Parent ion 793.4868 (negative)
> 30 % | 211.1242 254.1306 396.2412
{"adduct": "[2M-H]-", "formula": "C22H31N5O2", "fragments": "396.2412 C22H30N5O2-; 254.1306 C15H16N3O-; 211.1242 C14H15N2-", "smiles": "O=C(NC(c1nc2ccccc2[nH]1)C1CCCCC1)N1CC(N2CCC(O)C2)C1", "instrument": "Bruker timsTOF Pro 2", "collision_energy": "60 eV", "ccs": "277.6"}
